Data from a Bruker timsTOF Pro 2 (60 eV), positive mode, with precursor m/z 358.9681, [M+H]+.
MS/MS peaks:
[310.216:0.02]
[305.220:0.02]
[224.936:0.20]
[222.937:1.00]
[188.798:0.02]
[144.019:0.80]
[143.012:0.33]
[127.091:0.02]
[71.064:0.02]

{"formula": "C10H10BrF3N2O2S", "smiles": "O=S(=O)(NC1CNC1)c1ccc(Br)cc1C(F)(F)F"}
